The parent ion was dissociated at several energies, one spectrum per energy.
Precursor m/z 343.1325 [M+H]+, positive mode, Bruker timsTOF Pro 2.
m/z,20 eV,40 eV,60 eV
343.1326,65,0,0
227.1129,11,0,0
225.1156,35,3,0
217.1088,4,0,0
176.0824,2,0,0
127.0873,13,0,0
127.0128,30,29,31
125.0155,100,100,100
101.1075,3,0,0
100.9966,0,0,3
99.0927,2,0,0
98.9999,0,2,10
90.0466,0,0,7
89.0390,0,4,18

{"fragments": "225.1156 C12H18ClN2+, 127.0873 C6H11N2O+, 125.0155 C7H6Cl+, 89.0390 C7H5+", "formula": "C18H19ClN4O", "smiles": "N#Cc1c[nH]c(C(=O)N2CCCN(Cc3ccc(Cl)cc3)CC2)c1"}
